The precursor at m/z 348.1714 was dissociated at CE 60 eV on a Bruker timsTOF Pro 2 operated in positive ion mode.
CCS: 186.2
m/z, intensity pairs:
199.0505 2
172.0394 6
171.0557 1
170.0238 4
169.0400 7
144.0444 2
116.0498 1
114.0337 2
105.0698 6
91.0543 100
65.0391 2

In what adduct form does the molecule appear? [M+H]+. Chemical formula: C21H21N3O2. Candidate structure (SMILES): CC(C)C(NCc1nc2c(oc3ccccc32)c(=O)[nH]1)c1ccccc1.
